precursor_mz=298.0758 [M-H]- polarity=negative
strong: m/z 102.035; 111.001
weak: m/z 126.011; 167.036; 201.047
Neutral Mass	299.0825
Candidate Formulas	C16H14ClN3O (+1.8 ppm), C8H12F3N5O4 (-3.6 ppm), C14H19ClNO2P (-3.7 ppm), C14H10FN5O2 (+4.1 ppm), C19H10FN3 (-9.4 ppm); 39 CHNOPSFCl formulas within 10 ppm
Formula	C16H14ClN3O
Fragments	126.011 C6H5ClN-; 111.001 C6H4Cl-; 102.035 C7H4N-
Smiles	CNC(=O)c1cc(Cl)ccc1NCc1ccccc1C#N
Instrument	Bruker timsTOF Pro 2
Collision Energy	60 eV
Ccs	171.0
